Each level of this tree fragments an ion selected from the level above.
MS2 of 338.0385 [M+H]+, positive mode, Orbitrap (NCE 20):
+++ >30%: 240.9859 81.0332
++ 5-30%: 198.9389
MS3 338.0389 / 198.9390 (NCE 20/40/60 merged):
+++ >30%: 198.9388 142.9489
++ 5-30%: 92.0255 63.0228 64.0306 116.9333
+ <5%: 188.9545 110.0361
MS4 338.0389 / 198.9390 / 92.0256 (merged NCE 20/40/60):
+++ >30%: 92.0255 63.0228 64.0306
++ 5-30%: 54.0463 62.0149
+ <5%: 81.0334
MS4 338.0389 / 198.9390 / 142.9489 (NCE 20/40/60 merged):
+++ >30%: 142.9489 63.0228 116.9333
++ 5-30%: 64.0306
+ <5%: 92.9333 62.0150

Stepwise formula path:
C15H17BrNO3+, minus C8H13NO gives C7H4BrO2+, minus C2O2 gives C5H4Br+
1. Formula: C15H16BrNO3
2. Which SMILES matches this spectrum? CC(C)Oc1ccc(C(=O)NCc2ccco2)cc1Br
